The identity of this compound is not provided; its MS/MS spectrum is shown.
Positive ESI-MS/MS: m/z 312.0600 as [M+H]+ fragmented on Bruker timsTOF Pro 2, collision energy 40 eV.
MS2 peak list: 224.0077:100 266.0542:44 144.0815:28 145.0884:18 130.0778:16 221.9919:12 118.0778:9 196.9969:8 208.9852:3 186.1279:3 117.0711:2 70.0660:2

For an [M+H]+ ion, the uncharged species has mass 312.0600 - 1.0073 = 311.0527 Da.
Allowing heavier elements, C14H18BrNO2 fits at +2.0 ppm (RDBE 6).
Interpretation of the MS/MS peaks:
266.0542 C13H17BrN+, loss of CH2O2
224.0077 C10H11BrN+, loss of C4H8O2
145.0884 C10H11N+, loss of C4H8BrO2
144.0815 C10H10N+, loss of C4H9BrO2
130.0778 C10H10+, loss of C4H9BrNO2
What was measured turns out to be Cc1cc(Br)c2c(c1)CN(C(=O)C(C)(C)O)CC2, i.e. C14H18BrNO2.
